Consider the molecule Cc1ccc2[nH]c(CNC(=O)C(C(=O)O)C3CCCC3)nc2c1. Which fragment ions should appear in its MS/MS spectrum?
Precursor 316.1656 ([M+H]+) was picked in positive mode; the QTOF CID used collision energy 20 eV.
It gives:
m/z  rel. int. [%]  annotation
272.1765  100  C16H22N3O+
162.1033  93  C9H12N3+
316.1661  80  C17H22N3O3+
145.0766  46  C9H9N2+
188.0825  11  C10H10N3O+
298.1556  6  C17H20N3O2+
Collision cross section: 178.9
